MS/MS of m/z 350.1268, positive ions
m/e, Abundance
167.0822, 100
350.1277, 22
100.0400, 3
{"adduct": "[M+H]+", "formula": "C17H20ClN3O3", "fragments": "167.0822 C8H11N2O2+", "groups": "amide, benzene ring, aryl chloride", "smiles": "CC1CN(C(=O)CCc2nnc(C(C)C)o2)c2cccc(Cl)c2O1", "name": "1-(8-chloro-2-methyl-3,4-dihydro-2H-1,4-benzoxazin-4-yl)-3-[5-(propan-2-yl)-1,3,4-oxadiazol-2-yl]propan-1-one", "instrument": "Bruker timsTOF Pro 2", "collision_energy": "20 eV", "ccs": "186.8"}
